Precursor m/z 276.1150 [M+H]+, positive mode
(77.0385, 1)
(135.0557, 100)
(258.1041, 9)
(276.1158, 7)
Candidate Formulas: C15H18NO2P (+0.8 ppm), C14H14FN3O2 (+2.6 ppm), C8H16F3N3O4 (-5.7 ppm); 23 CHNOPSFCl formulas within 10 ppm
Formula: C14H14FN3O2
Precursor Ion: C14H15FN3O2+
Fragments: 258.1041 C14H13FN3O+; 135.0557 C7H7N2O+
Neutral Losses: H2O (water) to 258.1041
Rdbe: 9
Smiles: O(C)c1cc(F)ccc1NC(=O)c1cc(C2CC2)[nH]n1
Instrument: Bruker timsTOF Pro 2
Collision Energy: 20 eV
Ccs: 161.8
